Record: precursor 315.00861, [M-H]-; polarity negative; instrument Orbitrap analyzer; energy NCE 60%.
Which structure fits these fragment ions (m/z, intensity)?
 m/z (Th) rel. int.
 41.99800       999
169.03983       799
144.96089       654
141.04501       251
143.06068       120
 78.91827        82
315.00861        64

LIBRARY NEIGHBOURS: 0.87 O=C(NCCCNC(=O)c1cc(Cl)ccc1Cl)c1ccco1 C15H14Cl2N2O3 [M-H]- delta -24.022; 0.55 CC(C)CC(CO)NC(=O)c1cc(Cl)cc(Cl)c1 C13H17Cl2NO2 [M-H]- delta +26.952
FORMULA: C16H10Cl2N2O
PRECURSOR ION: C16H9Cl2N2O-
FRAGMENTS: 169.03983 C10H5N2O-, 144.96089 C6H3Cl2-, 143.06068 C9H7N2-, 141.04501 C9H5N2-, 41.99800 CNO-
NAME: 3,4-dichloro-N-(quinolin-3-yl)benzamide
SMILES: O=C(Nc1cnc2ccccc2c1)c1ccc(Cl)c(Cl)c1
